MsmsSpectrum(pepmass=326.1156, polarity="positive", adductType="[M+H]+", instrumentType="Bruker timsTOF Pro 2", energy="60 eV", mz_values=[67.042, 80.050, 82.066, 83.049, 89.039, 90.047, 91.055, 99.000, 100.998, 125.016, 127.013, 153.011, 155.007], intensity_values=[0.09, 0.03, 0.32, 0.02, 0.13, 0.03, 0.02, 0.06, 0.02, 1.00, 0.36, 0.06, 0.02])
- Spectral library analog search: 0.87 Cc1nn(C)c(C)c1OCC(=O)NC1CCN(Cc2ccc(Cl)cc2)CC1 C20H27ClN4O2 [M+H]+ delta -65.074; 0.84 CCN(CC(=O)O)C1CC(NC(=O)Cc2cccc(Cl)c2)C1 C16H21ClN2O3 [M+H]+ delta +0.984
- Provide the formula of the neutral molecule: C16H20ClNO4
- Which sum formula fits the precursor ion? C16H21ClNO4+
- Main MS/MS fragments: 153.011 C8H6ClO+; 125.016 C7H6Cl+; 99.000 C5H4Cl+; 89.039 C7H5+; 82.066 C5H8N+; 67.042 C4H5N+
- Any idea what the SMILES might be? C(=O)(NCC1(O)CC(OCC)C1)C1COc2ccc(Cl)cc21
